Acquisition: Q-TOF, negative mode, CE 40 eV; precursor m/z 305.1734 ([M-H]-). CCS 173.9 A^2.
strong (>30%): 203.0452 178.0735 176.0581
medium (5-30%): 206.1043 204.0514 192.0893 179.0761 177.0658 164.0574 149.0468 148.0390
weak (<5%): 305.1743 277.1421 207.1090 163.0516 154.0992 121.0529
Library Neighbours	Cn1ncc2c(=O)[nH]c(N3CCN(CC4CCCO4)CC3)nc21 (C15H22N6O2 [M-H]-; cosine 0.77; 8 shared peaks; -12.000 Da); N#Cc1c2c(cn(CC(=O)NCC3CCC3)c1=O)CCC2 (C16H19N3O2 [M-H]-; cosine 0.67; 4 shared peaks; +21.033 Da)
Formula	C14H22N6O2
Smiles	CCN(CC(=O)NC(C)(C)C)c1nc2c(cnn2C)c(=O)[nH]1
